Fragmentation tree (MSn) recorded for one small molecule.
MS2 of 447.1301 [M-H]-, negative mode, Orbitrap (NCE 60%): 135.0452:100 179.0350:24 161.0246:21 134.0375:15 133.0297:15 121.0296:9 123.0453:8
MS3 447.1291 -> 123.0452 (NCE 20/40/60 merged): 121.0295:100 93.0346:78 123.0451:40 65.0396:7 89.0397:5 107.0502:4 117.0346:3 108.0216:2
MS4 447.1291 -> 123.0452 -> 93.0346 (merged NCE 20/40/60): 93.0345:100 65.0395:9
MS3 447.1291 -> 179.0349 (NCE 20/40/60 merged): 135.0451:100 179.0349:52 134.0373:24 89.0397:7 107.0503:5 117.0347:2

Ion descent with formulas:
C22H23O10- -(C15H16O8)-> C7H7O2- -(CH2O)-> C6H5O-
C22H23O10- -(C13H16O6)-> C9H7O4-
Which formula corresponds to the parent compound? C22H24O10. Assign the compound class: Organic oxygen compounds > Organooxygen compounds > Carbohydrates and carbohydrate conjugates. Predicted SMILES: O=C(C=Cc1ccc(O)c(O)c1)OCc1ccccc1OC1OC(CO)C(O)C(O)C1O. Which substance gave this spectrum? populoside. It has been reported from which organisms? Populus ussuriensis, Populus suaveolens, Populus grandidentata.
